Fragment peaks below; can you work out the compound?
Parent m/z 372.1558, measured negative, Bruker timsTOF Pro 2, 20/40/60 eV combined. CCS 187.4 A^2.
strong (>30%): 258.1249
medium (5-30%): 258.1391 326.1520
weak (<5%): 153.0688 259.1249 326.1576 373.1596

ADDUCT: [M+HCOO]-
NEUTRAL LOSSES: CH2O2 (formic acid from the adduct) to 326.1520
FORMULA: C18H21N3O3
GROUPS: amide; pyridine; piperidine; furan
SMILES: O=C(NCCc1cccnc1)C1CCCCN1C(=O)c1ccco1
